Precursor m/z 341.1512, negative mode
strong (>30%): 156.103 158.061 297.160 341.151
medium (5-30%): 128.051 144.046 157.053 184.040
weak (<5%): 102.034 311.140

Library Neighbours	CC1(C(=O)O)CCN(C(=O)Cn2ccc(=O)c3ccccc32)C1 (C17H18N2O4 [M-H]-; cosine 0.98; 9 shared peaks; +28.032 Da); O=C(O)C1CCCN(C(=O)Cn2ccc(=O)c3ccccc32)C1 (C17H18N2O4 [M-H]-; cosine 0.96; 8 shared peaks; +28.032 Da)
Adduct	[M-H]-
Neutral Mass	342.1580
Candidate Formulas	C12H28ClN4O3P (-0.8 ppm), C19H22N2O4 (+1.5 ppm), C17H27O5P (-3.3 ppm), C11H26N4O6S (+3.4 ppm), C17H19FN6O (-5.7 ppm); 58 CHNOPSFCl formulas within 10 ppm
Formula	C19H22N2O4
Smiles	CC(C)C1(C(=O)O)CCN(C(=O)Cn2ccc(=O)c3ccccc32)C1
Instrument	Bruker timsTOF Pro 2
Collision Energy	stepped 20/40/60 eV
Ccs	182.7
